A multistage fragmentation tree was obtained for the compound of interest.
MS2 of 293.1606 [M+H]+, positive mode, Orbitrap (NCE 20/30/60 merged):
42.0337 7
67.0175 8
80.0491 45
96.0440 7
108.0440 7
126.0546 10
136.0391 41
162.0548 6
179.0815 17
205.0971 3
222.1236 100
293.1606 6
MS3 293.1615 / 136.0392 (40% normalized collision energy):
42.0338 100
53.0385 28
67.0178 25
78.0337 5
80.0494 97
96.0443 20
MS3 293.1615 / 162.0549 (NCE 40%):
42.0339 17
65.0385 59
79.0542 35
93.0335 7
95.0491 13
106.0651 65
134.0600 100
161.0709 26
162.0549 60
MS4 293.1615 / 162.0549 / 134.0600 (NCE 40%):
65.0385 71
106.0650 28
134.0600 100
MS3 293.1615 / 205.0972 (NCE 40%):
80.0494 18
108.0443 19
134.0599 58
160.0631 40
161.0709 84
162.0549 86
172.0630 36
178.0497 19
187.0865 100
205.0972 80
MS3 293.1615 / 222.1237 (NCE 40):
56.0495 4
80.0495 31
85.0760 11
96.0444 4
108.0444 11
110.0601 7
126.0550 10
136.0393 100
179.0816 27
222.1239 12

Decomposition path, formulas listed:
C14H21N4O3+, minus C7H15N3O gives C7H6NO2+
C14H21N4O3+, minus C5H13N3O gives C9H8NO2+, minus CO gives C8H8NO+
C14H21N4O3+, minus C3H8N2O gives C11H13N2O2+
C14H21N4O3+, minus C3H5NO gives C11H16N3O2+
- From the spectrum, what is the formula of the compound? C14H20N4O3
- Structure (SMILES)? CCNC(=O)N1CCN(C(=O)c2ccn(C)c(=O)c2)CC1
